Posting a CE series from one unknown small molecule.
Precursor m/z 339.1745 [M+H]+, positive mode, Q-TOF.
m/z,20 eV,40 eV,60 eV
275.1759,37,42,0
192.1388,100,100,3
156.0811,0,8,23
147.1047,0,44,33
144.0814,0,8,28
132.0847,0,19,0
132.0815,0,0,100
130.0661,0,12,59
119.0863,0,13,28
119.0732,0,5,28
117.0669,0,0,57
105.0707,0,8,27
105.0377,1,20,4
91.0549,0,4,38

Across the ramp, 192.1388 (C12H18NO+) is the base peak at the low end and 132.0815 (C9H10N+) at the high end.
Question: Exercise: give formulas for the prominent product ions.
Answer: 275.1759 C16H23N2O2+; 192.1388 C12H18NO+; 156.0811 C11H10N+; 147.1047 C10H13N+; 144.0814 C10H10N+; 132.0815 C9H10N+; 130.0661 C9H8N+; 119.0863 C9H11+
Question: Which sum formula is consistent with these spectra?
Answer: C17H26N2O3S
Question: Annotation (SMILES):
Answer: CCc1ccc(C2CN(C(=O)NC(C)CS(C)=O)CCO2)cc1
